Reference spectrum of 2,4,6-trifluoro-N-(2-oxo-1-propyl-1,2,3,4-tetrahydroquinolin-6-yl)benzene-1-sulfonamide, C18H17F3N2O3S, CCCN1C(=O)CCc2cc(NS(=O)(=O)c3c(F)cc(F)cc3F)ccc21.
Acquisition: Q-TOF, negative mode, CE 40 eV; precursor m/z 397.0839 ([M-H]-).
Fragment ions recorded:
+++ > 30 %: [241.058 242.066 270.061 306.027]
++ 5–30 %: [111.005 [C6HF2-] 126.016 131.012 [C6H2F3-] 228.063 269.053 290.067 292.025 [C14H8F2NO2S-] 305.020 [C14H7F2N2O2S-] 311.100 313.115 333.014 334.022 377.076 [C18H15F2N2O3S-]]
+ ≤ 5 %: [243.038 255.074 293.108]
